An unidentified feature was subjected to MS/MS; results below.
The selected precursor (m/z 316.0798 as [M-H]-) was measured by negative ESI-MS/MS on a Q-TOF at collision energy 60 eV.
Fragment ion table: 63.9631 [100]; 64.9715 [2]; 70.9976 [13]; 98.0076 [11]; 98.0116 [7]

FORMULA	C12H19N3O3S2
SMILES	Cc1csc(C(C)(C)NC(=O)N2CCS(=O)(=O)CC2)n1
